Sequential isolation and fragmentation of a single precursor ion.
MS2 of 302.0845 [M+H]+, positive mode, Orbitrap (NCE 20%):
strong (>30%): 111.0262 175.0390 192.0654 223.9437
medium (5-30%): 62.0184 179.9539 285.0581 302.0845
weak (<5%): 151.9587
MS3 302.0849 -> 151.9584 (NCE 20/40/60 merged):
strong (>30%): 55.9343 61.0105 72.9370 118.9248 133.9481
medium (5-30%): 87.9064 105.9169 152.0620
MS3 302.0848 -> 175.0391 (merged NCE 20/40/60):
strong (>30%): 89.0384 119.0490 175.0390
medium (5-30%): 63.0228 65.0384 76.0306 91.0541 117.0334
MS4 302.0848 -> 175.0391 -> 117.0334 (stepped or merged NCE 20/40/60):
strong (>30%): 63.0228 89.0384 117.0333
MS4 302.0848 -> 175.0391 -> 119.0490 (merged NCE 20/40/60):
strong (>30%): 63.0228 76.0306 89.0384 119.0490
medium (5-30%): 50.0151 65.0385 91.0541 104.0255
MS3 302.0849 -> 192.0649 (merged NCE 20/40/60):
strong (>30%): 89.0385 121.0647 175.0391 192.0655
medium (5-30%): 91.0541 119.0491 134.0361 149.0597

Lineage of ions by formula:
C16H16NO3S+ -(C6H9NS)-> C10H7O3+ -(C2H2O2)-> C8H5O+
C16H16NO3S+ -(C6H9NS)-> C10H7O3+ -(C2O2)-> C8H7O+
C16H16NO3S+ -(C6H6S)-> C10H10NO3+
FORMULA: C16H15NO3S
SMILES: COc1cccc2cc(C(=O)NCCc3ccsc3)oc12
